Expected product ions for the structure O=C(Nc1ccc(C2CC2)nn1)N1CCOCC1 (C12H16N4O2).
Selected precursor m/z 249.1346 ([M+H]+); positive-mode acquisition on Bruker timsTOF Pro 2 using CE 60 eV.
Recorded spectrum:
LARGE (above 30% of base peak)	79.0290 [C4H3N2+],70.0290 [C3H4NO+],92.0502,107.0251 [C5H3N2O+],119.0613 [C7H7N2+],136.0517 [C6H6N3O+],80.0499 [C5H6N+],108.0324
CCS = 159.0
